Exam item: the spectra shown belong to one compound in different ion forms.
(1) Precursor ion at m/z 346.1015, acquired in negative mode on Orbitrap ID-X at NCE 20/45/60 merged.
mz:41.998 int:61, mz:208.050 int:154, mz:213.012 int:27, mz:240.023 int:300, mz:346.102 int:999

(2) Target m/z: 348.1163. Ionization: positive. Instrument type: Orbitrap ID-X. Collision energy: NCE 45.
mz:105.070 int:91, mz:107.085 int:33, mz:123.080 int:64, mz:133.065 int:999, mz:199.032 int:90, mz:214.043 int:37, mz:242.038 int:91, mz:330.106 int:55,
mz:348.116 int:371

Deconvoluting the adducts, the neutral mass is 347.1088 from 346.1015 as [M-H]-; 347.1090 from 348.1163 as [M+H]+.
Which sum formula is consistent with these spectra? C20H17N3OS
Annotate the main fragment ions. from the [M-H]- precursor, 240.023 C12H6N3OS-, 41.998 CNO-
Write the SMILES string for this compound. Cc1ccc(C(=O)Nc2cccc(-c3cn4ccsc4n3)c2)cc1C
